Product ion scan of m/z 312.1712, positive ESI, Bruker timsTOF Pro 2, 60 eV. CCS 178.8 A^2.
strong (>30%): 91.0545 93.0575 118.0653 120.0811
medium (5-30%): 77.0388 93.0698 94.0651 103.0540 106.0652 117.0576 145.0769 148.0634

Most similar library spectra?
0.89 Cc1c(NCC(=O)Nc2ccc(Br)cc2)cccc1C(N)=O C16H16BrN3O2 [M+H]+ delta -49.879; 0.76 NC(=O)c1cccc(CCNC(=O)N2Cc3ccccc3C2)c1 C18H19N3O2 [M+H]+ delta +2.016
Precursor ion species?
[M+H]+
Formula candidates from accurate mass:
C11H21N9S (-0.4 ppm), C13H24F3N3S (-1.2 ppm), C12H27Cl2N5 (-1.4 ppm), C18H21N3O2 (+1.8 ppm); 26 CHNOPSFCl formulas within 10 ppm
Provide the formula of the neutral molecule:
C18H21N3O2
Peaks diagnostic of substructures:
77.0388 = phenyl
Annotated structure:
CCN(C(=O)CNc1cccc(C(N)=O)c1C)c1ccccc1
